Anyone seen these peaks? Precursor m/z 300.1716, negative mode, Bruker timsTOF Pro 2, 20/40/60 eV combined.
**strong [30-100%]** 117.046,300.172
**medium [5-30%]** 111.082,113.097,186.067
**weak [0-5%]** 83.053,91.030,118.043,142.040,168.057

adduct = [M-H]-
formula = C17H23N3O2
smiles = C1CCCCC(OCCNC(=O)c2ccc3nccn3c2)C1
